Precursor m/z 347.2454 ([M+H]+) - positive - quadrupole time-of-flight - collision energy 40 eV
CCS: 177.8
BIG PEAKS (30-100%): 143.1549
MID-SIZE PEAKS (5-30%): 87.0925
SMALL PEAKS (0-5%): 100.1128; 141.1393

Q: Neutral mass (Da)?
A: 346.2369
Q: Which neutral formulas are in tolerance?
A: C19H30N4O2 (+3.6 ppm), C16H34N4O2S (-6.1 ppm), C14H28F2N8 (-6.9 ppm), C24H30N2 (-8.0 ppm), C12H27FN10O (+8.1 ppm); 15 CHNOPSFCl formulas within 10 ppm
Q: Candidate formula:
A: C19H30N4O2
Q: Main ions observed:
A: 143.1549 C8H19N2+, 100.1128 C6H14N+, 87.0925 C4H11N2+
Q: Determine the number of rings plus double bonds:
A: 7
Q: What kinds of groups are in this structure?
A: amide, tertiary amine, urea, benzene ring, piperazine
Q: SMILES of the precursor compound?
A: C(C)(=O)Nc1ccc(CCNC(=O)N2CCN(CC(C)C)CC2)cc1
